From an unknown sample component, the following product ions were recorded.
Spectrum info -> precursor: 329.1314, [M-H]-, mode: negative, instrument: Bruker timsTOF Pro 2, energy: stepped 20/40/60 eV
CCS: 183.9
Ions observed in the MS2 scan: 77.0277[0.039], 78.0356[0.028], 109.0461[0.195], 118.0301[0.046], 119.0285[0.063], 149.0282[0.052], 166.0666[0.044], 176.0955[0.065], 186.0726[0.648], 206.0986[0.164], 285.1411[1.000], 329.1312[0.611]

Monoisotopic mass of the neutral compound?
330.1380
Determine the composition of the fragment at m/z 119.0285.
C8H4F-
Best-fit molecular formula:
C18H19FN2O3
Functional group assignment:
carboxylic acid, amide, benzene ring, pyridine, aryl fluoride
Propose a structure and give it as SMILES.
CC(C)CN(Cc1ccccc1F)C(=O)c1cc(C(=O)O)ccn1
Title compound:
2-{[(2-fluorophenyl)methyl](2-methylpropyl)carbamoyl}pyridine-4-carboxylic acid
